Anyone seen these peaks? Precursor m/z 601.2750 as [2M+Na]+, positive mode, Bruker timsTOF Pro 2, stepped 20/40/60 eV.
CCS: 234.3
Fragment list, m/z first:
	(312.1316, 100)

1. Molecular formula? C15H19N3O3
